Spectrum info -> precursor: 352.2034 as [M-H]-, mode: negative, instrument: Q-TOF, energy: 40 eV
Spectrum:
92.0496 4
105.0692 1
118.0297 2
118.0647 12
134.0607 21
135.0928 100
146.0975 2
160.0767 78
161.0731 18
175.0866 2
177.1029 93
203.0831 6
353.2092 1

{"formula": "C21H27N3O2", "smiles": "CC(=O)Nc1cccc(C(C)NC(=O)NC(C)c2cc(C)ccc2C)c1"}
